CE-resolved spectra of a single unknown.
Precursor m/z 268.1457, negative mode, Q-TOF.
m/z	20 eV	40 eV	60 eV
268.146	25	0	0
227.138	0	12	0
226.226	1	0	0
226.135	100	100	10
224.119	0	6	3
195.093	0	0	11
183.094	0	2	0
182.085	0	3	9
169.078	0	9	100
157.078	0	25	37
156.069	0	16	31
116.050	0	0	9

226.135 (C14H16N3-) rules the low-energy spectrum, and 169.078 (C11H9N2-) rules the high-energy one.
1. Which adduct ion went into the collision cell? [M-H]-
2. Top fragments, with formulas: 226.135 C14H16N3-, 195.093 C13H11N2-, 169.078 C11H9N2-, 157.078 C10H9N2-, 156.069 C10H8N2-
3. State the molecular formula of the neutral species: C16H19N3O
4. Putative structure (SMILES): CC(=O)N1CCCC(c2nc(-c3ccccc3)c[nH]2)C1
